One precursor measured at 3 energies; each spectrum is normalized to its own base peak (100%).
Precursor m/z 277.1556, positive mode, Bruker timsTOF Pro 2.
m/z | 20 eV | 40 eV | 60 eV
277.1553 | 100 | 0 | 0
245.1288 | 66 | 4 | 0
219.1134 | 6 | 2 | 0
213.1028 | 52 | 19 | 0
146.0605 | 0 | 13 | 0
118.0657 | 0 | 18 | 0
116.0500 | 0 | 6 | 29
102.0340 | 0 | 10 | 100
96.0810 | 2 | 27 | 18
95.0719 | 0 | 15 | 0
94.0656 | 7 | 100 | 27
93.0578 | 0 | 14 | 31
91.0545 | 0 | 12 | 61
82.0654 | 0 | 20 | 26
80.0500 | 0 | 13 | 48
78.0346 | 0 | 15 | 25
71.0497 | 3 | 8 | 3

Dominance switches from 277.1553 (C15H21N2O3+) to 102.0340 (C7H4N+) across the collision energy range.
adduct	[M+H]+
fragments	245.1288 C14H17N2O2+, 213.1028 C13H13N2O+, 146.0605 C9H8NO+, 118.0657 C8H8N+, 116.0500 C8H6N+, 102.0340 C7H4N+, 96.0810 C6H10N+, 94.0656 C6H8N+
formula	C15H20N2O3
smiles	COC1CN(CCOc2cccc(C#N)c2)CC1OC
name	3-[2-(3,4-dimethoxypyrrolidin-1-yl)ethoxy]benzonitrile
